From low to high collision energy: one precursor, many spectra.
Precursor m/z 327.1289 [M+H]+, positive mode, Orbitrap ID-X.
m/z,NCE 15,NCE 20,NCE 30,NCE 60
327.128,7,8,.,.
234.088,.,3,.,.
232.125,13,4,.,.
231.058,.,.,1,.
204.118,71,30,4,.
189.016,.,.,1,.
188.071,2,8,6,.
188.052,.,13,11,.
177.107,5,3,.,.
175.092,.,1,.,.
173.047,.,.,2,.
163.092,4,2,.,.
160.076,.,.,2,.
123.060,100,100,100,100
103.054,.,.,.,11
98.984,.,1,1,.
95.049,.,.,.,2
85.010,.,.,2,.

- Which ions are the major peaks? 232.125 C13H15FN3+, 123.060 C8H8F+, 103.054 C8H7+
- Identify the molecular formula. C14H19FN4O2S
- Structure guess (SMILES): Cc1cc(F)ccc1Cn1cc(C(C)(C)NS(C)(=O)=O)nn1
